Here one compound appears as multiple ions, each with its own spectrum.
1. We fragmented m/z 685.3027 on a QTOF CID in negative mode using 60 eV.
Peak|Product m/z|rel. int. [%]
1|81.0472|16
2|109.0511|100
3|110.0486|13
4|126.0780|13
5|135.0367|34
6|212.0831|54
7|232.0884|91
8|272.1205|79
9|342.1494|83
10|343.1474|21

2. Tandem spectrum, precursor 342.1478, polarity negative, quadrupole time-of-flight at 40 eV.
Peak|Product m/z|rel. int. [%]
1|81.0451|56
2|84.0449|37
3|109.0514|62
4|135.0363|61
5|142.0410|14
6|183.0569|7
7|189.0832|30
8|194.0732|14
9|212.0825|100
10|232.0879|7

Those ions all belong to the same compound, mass 343.1550 from 685.3027 as [2M-H]-, 343.1551 from 342.1478 as [M-H]-.
- What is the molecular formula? C16H18FN7O
- Which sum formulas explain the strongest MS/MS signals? from the [2M-H]- precursor, 272.1205 C15H15FN3O-, 212.0831 C12H10N3O-, 135.0367 C7H4FN2-, 126.0780 C4H8N5-, 109.0511 C4H5N4-
- Deduced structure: CC(C)(NC(=O)C1CCN(c2ccc(C#N)cc2F)C1)c1nnn[nH]1
